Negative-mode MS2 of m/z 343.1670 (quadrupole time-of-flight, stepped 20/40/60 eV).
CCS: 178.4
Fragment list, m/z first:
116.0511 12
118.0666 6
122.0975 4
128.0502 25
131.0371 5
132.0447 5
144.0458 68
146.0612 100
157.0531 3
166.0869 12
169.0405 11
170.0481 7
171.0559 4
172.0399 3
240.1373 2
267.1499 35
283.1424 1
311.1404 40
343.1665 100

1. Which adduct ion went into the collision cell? [M-H]-
2. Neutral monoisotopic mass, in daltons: 344.1736
3. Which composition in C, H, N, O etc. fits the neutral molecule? C19H24N2O4
4. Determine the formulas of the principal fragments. 311.1404 C18H19N2O3-, 267.1499 C17H19N2O-, 169.0405 C10H5N2O-, 166.0869 C9H12NO2-, 146.0612 C9H8NO-, 144.0458 C9H6NO-, 128.0502 C9H6N-, 116.0511 C8H6N-
5. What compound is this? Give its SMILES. COC(=O)C1(NC(=O)CC2C(=O)Nc3ccccc32)CCCCCC1
